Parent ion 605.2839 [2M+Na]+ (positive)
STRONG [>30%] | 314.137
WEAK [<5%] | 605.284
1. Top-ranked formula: C16H21NO4
2. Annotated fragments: 314.137 C16H21NNaO4+
3. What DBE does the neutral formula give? 7
4. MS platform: Bruker timsTOF Pro 2
5. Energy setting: 20 eV
6. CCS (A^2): 239.8
